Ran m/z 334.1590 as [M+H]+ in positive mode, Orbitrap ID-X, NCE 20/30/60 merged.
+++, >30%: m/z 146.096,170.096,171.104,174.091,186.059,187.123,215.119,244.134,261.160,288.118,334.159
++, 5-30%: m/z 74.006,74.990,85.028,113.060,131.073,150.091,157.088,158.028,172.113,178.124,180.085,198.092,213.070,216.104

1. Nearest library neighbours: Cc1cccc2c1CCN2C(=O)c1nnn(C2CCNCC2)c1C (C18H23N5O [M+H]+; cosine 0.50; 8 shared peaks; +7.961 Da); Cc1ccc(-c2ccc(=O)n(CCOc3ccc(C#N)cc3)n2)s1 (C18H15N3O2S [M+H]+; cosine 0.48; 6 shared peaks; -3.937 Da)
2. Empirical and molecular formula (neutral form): C17H23N3O2S
3. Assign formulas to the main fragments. 215.119 C13H15N2O+; 187.123 C12H15N2+; 186.059 C8H12NO2S+; 171.104 C12H13N+; 170.096 C12H12N+
4. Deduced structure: CCOC(=O)C1=C(C)NC(SC)=NC1c1ccc(N(C)C)cc1
